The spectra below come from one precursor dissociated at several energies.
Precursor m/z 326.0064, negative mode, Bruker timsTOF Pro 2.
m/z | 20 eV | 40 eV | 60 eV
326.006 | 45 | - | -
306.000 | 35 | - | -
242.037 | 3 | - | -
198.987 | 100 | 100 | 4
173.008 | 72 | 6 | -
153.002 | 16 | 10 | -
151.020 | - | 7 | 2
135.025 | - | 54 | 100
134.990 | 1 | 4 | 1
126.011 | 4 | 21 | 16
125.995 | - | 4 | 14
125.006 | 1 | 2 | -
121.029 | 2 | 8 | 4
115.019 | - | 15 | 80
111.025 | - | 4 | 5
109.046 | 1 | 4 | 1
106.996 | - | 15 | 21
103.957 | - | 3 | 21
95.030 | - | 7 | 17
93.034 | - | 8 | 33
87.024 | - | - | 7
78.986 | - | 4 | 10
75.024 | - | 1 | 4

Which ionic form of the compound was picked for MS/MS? [M-H]-
Dominant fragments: 306.000 C14H9ClNO3S-; 198.987 C8H4FO3S-; 173.008 C7H6FO2S-; 153.002 C7H5O2S-; 126.011 C6H5ClN-; 115.019 C8H3O-; 106.996 C6H3S-; 103.957 C2O3S-
What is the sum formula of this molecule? C14H11ClFNO3S
Report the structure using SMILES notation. O=C(CS(=O)(=O)c1ccccc1F)Nc1cccc(Cl)c1
